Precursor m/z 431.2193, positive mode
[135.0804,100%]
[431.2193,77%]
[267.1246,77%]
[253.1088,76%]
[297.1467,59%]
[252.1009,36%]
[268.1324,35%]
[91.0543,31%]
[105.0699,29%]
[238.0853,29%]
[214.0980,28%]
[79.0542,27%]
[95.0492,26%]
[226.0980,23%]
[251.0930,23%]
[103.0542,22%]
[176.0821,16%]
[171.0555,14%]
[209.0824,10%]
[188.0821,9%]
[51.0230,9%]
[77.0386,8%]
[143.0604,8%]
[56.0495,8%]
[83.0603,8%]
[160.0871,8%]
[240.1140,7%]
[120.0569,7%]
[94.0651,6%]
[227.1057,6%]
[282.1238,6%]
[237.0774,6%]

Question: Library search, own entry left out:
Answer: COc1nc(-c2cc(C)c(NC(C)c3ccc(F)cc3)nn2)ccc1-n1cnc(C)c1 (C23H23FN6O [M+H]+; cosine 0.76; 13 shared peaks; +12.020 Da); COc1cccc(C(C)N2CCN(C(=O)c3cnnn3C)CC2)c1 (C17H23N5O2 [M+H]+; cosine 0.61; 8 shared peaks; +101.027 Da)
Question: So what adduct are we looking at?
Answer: [M+H]+
Question: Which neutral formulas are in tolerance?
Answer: C15H28FN10O2P (+0.4 ppm), C24H26N6O2 (+0.7 ppm), C16H27F5N6O2 (+1.1 ppm); 61 CHNOPSFCl formulas within 5 ppm
Question: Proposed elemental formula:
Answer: C24H26N6O2
Question: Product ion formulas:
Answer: 297.1467 C15H17N6O+, 135.0804 C9H11O+, 105.0699 C8H9+, 91.0543 C7H7+, 79.0542 C6H7+
Question: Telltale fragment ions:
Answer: 91.0543 = benzyl/tropylium
Question: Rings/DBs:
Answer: 15
Question: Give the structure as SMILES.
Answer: COc1ccc(C(C)Nc2nnc(-c3ccc(-n4cnc(C)c4)c(OC)n3)cc2C)cc1
Question: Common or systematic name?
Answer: A beta 42-IN-2
Question: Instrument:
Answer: Orbitrap ID-X, MSn scans merged into one pseudo-MS2
Question: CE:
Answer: merged NCE 20/40/45/60
